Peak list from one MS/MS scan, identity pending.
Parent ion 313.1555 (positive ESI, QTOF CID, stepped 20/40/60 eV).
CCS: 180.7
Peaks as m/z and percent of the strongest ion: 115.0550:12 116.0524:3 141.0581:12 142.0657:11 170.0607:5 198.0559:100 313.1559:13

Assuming [M+H]+, what neutral mass results? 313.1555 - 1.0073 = 312.1482 Da.
Mass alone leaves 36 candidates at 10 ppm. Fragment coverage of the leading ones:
C11H20N8OS +0.5 ppm, 95%
C9H22FN6O3P +2.3 ppm, 98%
C18H20N2O3 +2.7 ppm, 98%
C8H18F2N8O3 +3.9 ppm, 89%
C11H17FN8O2 +7.6 ppm, 95%
Candidate C18H20N2O3 preferred (+2.7 ppm, RDBE 10); candidates such as C9H22FN6O3P achieve the same coverage only with more heteroatom kinds.
How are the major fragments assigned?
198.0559 C12H8NO2+, loss of C6H13NO
170.0607 C11H8NO+, loss of C7H13NO2
142.0657 C10H8N+, loss of C8H13NO3
141.0581 C10H7N+, loss of C8H14NO3
Verdict: CCOC1CCN(C(=O)c2ccc(Oc3cccnc3)cc2)C1 (formula C18H20N2O3).
Alternative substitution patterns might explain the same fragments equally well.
